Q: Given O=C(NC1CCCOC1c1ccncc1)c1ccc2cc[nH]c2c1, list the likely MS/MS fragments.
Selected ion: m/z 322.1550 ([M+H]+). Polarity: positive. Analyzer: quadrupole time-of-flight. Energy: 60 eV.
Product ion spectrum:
{mz[80.050]=28 [C5H6N+]; mz[106.066]=179 [C7H8N+]; mz[118.066]=22 [C8H8N+]; mz[134.061]=999 [C8H8NO+]; mz[162.092]=66 [C10H12NO+]}
